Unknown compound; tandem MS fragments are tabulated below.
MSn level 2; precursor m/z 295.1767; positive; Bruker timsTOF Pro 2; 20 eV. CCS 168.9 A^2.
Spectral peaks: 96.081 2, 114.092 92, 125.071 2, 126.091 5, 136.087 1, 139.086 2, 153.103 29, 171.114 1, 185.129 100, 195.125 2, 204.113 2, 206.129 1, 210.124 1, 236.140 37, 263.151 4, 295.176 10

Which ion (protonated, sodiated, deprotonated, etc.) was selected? [M+H]+. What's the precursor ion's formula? C14H23N4O3+. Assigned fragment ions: 236.140 C12H18N3O2+; 185.129 C9H17N2O2+; 114.092 C6H12NO+. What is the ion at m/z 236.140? C12H18N3O2+. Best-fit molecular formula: C14H22N4O3. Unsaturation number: 6. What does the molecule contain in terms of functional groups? amide; methoxy; tertiary amine; pyrrolidine. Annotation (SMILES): C1CC1c1nc(CN2CCCC2(COC)C(=O)NC)no1.
